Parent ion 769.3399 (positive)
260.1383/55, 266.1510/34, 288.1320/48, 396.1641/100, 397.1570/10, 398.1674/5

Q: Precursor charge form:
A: [2M+Na]+
Q: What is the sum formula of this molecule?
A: C18H23N5O4
Q: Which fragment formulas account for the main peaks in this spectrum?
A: 396.1641 C18H23N5NaO4+
Q: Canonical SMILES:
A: O=C(CCc1nc(-c2ccco2)no1)N1CCCC(N2CCNCC2=O)C1
Q: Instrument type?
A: Bruker timsTOF Pro 2
Q: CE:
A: 60 eV
Q: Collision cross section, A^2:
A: 257.8
